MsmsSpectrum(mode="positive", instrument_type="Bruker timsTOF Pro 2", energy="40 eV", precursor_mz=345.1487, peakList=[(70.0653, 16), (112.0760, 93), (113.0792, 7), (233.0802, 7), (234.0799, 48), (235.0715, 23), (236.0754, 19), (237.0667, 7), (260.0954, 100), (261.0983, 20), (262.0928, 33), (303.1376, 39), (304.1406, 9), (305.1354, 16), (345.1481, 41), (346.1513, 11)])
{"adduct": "[M+H]+", "neutral_mass": "344.1404", "formula": "C18H21ClN4O", "precursor_ion": "C18H22ClN4O+", "rdbe": "10", "groups": "amide; benzene ring; piperazine; pyrimidine; aryl chloride", "smiles": "CC(=O)N1CCN(c2nc(-c3ccccc3Cl)nc(C)c2C)CC1"}
